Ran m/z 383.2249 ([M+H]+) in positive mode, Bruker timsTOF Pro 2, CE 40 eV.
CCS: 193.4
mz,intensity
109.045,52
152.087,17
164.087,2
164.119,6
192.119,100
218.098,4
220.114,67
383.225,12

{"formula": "C22H27FN4O", "smiles": "O=C(C1CCCN(Cc2cccc(F)c2)C1)N1CCNCC1c1cccnc1", "name": "1-{1-[(3-fluorophenyl)methyl]piperidine-3-carbonyl}-2-(pyridin-3-yl)piperazine"}
